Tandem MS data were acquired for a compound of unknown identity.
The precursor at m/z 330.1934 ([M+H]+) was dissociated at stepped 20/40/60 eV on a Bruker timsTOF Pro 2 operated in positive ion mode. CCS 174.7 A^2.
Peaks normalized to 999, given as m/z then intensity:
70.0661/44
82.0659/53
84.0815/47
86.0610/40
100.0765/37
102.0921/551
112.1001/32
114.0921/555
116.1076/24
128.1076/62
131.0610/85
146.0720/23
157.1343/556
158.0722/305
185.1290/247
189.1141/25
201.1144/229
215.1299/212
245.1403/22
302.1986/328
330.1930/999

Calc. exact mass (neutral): 329.1852
Can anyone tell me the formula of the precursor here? C17H24N5O2+
Fragment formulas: 302.1986 C16H24N5O+; 215.1299 C12H15N4+; 201.1144 C11H13N4+; 185.1290 C9H17N2O2+; 158.0722 C9H8N3+; 157.1343 C8H17N2O+; 114.0921 C6H12NO+; 102.0921 C5H12NO+
Note: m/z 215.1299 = C12H15N4+
Precursor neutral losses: CO (carbon monoxide) to 302.1986
Q: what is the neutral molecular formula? C17H23N5O2
Unsaturation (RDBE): 9
Groups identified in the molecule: lactam; methoxy; tertiary amine; benzene ring
What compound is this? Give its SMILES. COCCN1CCCN(Cc2ncnn2-c2ccccc2)CC1=O
